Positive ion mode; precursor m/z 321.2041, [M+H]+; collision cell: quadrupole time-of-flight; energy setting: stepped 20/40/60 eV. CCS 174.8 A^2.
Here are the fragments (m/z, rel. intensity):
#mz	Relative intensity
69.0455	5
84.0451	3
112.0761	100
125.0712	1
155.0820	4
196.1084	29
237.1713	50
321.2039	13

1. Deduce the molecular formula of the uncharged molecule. C15H24N6O2
2. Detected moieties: tertiary amine, morpholine
3. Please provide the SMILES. Cc1noc(C2C(C)OCCN2Cc2ncnn2CC(C)C)n1
